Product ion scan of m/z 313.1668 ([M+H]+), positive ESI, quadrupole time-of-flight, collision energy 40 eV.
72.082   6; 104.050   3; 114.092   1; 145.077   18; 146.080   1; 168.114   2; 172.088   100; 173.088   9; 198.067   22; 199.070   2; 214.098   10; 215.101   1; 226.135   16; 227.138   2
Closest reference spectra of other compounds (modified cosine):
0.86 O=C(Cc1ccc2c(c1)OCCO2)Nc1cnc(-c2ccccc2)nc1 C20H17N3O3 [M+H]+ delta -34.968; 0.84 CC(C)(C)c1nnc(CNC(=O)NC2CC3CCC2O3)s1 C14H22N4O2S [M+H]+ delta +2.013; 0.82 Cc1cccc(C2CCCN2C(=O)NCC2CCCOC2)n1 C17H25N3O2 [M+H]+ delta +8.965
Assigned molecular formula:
C17H20N4O2
Give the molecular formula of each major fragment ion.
226.135 C14H16N3+, 214.098 C12H12N3O+, 198.067 C11H8N3O+, 172.088 C10H10N3+, 72.082 C4H10N+
Which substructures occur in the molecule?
amide; benzene ring; pyrimidine
Structure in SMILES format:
CCCC(NC(C)=O)C(=O)Nc1cnc(-c2ccccc2)nc1
